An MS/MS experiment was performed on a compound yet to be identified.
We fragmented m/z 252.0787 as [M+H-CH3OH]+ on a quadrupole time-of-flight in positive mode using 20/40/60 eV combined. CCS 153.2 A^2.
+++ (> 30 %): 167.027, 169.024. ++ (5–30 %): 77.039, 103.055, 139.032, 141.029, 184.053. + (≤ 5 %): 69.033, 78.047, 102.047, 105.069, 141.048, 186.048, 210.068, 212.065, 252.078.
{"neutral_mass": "283.0975", "precursor_ion": "C13H15ClNO2+", "fragments": "210.068 C11H13ClNO+, 184.053 C9H11ClNO+, 167.027 C9H8ClO+, 139.032 C8H8Cl+, 103.055 C8H7+, 77.039 C6H5+", "diagnostic_ions": "77.039 = phenyl", "formula": "C14H18ClNO3", "rdbe": "6", "groups": "ester; amide; methoxy; benzene ring; aryl chloride", "smiles": "COC(=O)CC(C)NC(=O)c1cc(C)c(C)cc1Cl"}
